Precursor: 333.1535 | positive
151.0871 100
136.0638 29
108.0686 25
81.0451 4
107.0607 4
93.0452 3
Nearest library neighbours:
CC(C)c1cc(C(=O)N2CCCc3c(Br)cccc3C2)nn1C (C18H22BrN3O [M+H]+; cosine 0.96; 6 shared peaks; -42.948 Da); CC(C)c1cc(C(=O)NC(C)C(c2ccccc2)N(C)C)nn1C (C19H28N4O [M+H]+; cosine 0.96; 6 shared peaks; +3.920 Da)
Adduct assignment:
[M+H]+
Empirical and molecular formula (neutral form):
C14H19F3N4O2
Elemental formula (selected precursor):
C14H20F3N4O2+
Interpreted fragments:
151.0871 C8H11N2O+; 108.0686 C6H8N2+; 107.0607 C6H7N2+; 81.0451 C4H5N2+
Proposed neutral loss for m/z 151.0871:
C6H9F3N2O
Groups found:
amide, pyrrolidine, pyrazole, trifluoromethyl
State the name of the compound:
(3S,4S)-1-[1-methyl-5-(propan-2-yl)-1H-pyrazole-3-carbonyl]-4-(trifluoromethyl)pyrrolidine-3-carboxamide
SMILES:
CC(C)c1cc(C(=O)N2CC(C(N)=O)C(C(F)(F)F)C2)nn1C
Instrument:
Bruker timsTOF Pro 2
Which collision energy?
60 eV
CCS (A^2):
173.5
